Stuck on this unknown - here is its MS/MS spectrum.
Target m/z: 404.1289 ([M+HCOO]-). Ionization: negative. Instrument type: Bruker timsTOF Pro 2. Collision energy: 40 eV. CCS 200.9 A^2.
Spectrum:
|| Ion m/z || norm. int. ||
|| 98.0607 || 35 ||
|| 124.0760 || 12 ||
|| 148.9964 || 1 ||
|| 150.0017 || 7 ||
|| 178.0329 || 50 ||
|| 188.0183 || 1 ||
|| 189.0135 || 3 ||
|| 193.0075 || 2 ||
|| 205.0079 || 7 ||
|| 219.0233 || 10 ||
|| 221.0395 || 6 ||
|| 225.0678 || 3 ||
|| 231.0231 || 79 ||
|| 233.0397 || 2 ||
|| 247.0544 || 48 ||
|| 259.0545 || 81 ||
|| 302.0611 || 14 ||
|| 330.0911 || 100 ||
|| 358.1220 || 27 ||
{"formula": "C18H21N3O3S", "smiles": "C1(=O)CCSc2ccc(C(=O)N3CC(NC(=O)C4CCC4)C3)cc2N1", "name": "N-[1-(4-oxo-2,3,4,5-tetrahydro-1,5-benzothiazepine-7-carbonyl)azetidin-3-yl]cyclobutanecarboxamide"}
